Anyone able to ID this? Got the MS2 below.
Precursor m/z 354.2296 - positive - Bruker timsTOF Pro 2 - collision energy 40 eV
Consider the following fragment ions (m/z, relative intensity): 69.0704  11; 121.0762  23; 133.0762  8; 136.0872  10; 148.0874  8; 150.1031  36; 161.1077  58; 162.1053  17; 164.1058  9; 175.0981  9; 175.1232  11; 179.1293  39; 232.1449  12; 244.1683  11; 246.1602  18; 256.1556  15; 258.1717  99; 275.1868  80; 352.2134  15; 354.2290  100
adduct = [M+H]+
formula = C20H27N5O
smiles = O=C(Nc1c[nH]nc1C1CCCN(Cc2ccccn2)C1)C1CCCC1
